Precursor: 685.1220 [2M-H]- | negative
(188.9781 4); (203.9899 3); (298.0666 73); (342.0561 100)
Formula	C15H18ClNO4S
Groups	carboxylic acid; sulfonamide; benzene ring; pyrrolidine; aryl chloride
Smiles	Cc1cc(S(=O)(=O)N2CC(C(=O)O)C(C3CC3)C2)ccc1Cl
Instrument	Bruker timsTOF Pro 2
Collision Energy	20/40/60 eV combined
Ccs	241.8
